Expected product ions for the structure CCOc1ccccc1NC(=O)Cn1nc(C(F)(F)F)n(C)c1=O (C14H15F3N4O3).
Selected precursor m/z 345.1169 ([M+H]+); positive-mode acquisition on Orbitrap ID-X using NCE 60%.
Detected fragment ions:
MINOR: m/z 95.0488 [C6H7O+], 104.0491 [C7H6N+], 110.0209, 120.0441 [C7H6NO+], 150.0912 [C9H12NO+], 160.0755 [C10H10NO+], 198.0484
INTERMEDIATE: m/z 68.9943 [CF3+], 109.0519, 110.0597 [C6H8NO+], 122.0597 [C7H8NO+], 123.0161
DOMINANT: m/z 132.0441 [C8H6NO+], 141.0268, 180.0379 [C5H5F3N3O+]
